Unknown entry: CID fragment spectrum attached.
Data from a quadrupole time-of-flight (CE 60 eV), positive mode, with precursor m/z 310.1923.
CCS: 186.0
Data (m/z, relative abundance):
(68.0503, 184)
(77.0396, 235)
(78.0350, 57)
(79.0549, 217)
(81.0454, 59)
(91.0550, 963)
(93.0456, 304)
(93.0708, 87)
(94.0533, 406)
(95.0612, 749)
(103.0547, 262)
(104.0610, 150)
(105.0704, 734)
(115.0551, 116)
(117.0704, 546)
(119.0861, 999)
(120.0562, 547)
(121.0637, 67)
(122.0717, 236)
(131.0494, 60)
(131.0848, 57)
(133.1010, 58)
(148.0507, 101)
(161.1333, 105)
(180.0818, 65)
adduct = [M+H]+
diagnostic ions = 91.0550 = benzyl/tropylium; 77.0396 = phenyl
formula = C19H23N3O
rdbe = 10
smiles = n1cnc2c(c1)CN(C(=O)C(C)c1cccc(CC(C)C)c1)C2
